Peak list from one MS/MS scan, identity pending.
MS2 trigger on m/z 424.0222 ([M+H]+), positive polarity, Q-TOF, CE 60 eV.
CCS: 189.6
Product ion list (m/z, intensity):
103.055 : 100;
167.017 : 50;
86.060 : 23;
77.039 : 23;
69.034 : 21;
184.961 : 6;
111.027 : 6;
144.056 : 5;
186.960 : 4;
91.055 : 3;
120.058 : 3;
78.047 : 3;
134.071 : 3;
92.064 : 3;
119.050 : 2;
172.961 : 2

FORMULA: C18H18BrNO4S
NAME: 4-(2-bromophenoxy)-N-(1,1-dioxo-2,3-dihydro-1lambda6-benzothiophen-3-yl)butanamide
SMILES: O=C(CCCOc1ccccc1Br)NC1CS(=O)(=O)c2ccccc21
